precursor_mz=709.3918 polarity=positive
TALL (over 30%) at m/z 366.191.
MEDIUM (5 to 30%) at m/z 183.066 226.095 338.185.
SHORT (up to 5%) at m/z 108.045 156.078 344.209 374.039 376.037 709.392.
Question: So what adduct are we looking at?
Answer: [2M+Na]+
Question: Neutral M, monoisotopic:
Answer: 343.2008
Question: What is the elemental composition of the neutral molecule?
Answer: C18H25N5O2
Question: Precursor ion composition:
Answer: C36H50N10NaO4+
Question: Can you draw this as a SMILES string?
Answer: CN(Cc1nnn(CC(O)CC2CCCC2)n1)C(=O)c1ccccc1
Question: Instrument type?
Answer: Bruker timsTOF Pro 2
Question: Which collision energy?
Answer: stepped 20/40/60 eV
Question: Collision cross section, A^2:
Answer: 263.5
